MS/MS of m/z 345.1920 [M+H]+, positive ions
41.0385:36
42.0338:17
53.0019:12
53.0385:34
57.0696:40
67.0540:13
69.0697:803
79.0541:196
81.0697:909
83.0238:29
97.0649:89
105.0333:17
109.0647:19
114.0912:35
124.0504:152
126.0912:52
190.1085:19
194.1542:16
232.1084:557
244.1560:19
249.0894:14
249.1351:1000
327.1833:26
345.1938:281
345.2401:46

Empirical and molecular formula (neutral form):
C18H24N4O3
Which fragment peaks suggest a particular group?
57.0696 = butyl cation
Annotated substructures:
amide
Canonical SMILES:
C1(NC(=O)C2CCCC2)CCC(c2nc(-c3coc(C)n3)no2)CC1
Instrument:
Orbitrap ID-X, MSn scans merged into one pseudo-MS2
CE:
NCE 20/30/40/60 merged
